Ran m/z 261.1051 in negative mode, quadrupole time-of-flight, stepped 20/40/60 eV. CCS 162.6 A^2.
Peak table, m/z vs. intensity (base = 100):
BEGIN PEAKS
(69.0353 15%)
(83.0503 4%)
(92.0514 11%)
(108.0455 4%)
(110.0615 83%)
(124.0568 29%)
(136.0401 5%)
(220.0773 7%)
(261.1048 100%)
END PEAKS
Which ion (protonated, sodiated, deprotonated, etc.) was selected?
[M-H]-
Monoisotopic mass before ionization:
262.1118
What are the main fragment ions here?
136.0401 C7H6NO2-; 124.0568 C7H7FN-; 110.0615 C6H8NO-; 108.0455 C6H6NO-
Formula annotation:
C14H15FN2O2
What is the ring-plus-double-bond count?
8
Notes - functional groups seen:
amide, benzene ring, aryl fluoride
Proposed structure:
Cc1ccc(NC(=O)Cc2c(C)noc2C)cc1F
Record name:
2-(3,5-dimethyl-1,2-oxazol-4-yl)-N-(3-fluoro-4-methylphenyl)acetamide
